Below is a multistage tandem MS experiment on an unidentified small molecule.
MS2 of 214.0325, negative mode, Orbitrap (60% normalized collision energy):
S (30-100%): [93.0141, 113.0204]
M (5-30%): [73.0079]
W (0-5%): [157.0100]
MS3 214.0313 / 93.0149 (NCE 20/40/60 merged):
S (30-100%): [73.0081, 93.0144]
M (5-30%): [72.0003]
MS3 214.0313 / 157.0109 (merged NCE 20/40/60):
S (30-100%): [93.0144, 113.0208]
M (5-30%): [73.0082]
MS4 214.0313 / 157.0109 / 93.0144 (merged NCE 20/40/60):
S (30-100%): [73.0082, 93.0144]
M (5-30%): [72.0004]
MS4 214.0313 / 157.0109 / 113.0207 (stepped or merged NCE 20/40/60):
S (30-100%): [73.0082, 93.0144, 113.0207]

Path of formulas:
C9H6F2NO3-, minus C3H4FNO3 gives C6H2F-
C9H6F2NO3-, minus C2H3NO gives C7H3F2O2-, minus CHFO2 gives C6H2F-
C9H6F2NO3-, minus C2H3NO gives C7H3F2O2-, minus CO2 gives C6H3F2-
Adduct: [M-H]-
Formula: C9H7F2NO3
Smiles: C(NC(=O)c1ccc(F)c(F)c1)C(=O)O
Name: 2-[(3,4-difluorophenyl)formamido]acetic acid
